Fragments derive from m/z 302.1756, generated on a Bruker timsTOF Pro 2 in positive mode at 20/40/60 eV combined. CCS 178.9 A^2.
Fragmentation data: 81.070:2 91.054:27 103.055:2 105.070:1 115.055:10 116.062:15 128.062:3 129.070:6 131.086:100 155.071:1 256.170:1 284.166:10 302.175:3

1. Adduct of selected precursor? [M+H]+
2. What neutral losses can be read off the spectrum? H2O (water) to 284.166
3. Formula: C18H23NO3
4. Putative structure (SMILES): O=C(O)C1CCCC(C(=O)NCc2ccc(C3CC3)cc2)C1
